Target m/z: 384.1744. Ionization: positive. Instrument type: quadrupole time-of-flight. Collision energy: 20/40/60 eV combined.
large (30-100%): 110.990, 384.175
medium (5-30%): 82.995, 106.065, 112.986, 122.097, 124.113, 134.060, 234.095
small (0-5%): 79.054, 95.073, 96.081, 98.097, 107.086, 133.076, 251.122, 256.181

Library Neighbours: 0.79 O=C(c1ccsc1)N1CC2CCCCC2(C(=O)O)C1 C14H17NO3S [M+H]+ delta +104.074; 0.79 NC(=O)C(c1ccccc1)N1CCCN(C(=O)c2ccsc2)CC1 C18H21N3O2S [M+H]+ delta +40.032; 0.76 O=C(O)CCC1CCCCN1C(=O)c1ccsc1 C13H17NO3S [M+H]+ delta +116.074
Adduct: [M+H]+
Candidate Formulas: C21H25N3O2S (+1.0 ppm), C26H25NS (-9.5 ppm), C11H26F4N5O3P (-10.0 ppm); 80 CHNOPSFCl formulas within 10 ppm
Formula: C21H25N3O2S
Precursor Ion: C21H26N3O2S+
Fragments: 234.095 C13H16NOS+, 124.113 C8H14N+, 110.990 C5H3OS+
Smiles: O=C(CCc1cccnc1)NC1(C2CCCN(C(=O)c3ccsc3)C2)CC1
